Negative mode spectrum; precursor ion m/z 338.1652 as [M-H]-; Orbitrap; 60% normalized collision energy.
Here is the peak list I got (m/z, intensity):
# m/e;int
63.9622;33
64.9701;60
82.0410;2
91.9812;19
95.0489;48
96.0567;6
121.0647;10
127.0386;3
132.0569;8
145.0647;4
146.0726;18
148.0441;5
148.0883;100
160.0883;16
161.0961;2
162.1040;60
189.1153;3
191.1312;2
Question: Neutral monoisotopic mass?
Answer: 339.1729
Question: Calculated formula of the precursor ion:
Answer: C15H24N5O2S-
Question: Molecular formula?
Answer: C15H25N5O2S
Question: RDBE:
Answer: 6
Question: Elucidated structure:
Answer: Cc1nc(C2CN(S(=O)(=O)N3CCCCC3)CC2C2CC2)n[nH]1
